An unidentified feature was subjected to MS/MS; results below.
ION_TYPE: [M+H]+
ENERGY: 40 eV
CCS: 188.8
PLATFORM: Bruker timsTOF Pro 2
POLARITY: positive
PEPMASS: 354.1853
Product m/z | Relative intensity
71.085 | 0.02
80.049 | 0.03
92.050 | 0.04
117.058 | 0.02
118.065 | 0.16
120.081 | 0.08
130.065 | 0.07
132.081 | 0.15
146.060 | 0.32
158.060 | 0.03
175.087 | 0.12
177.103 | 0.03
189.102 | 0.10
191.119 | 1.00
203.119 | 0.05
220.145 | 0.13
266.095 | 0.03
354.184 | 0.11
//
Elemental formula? C17H27N3O3S
In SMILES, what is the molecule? CCN1C(=O)CC(CNS(=O)(=O)CC(C)(C)C)C1c1cccnc1
